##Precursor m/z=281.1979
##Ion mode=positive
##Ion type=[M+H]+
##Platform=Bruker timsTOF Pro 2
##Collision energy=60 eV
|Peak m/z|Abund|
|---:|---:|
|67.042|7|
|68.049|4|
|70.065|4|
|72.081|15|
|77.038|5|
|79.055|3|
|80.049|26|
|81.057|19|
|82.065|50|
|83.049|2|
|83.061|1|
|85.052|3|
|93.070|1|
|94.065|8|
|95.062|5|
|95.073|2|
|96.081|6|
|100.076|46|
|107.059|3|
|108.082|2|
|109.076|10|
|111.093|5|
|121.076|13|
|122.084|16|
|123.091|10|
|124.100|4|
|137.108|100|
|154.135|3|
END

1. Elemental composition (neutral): C14H24N4O2
2. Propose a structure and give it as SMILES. Cc1nn(C)c(C)c1CCNC(=O)C1NCCOC1C
